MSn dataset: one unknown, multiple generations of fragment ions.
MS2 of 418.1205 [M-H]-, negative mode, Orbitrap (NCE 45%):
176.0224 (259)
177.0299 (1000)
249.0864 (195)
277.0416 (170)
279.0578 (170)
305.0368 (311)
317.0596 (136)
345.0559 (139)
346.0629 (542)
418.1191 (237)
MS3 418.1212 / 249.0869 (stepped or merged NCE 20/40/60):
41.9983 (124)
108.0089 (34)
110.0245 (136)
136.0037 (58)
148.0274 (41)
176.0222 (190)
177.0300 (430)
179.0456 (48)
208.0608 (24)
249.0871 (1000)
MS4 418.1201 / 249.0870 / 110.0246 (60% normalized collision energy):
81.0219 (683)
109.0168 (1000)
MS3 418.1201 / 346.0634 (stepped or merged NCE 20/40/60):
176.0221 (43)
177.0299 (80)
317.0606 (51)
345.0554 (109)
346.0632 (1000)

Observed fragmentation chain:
C20H18F2N3O5-, minus C8H5F2NO gives C12H13N2O4-, minus C7H9NO2 gives C5H4NO2-
C20H18F2N3O5-, minus CH9FO2 gives C19H9FN3O3-
formula	C20H19F2N3O5
name	Dolutegravir
smiles	CC1CCOC2Cn3cc(C(=O)NCc4ccc(F)cc4F)c(=O)c(O)c3C(=O)N12
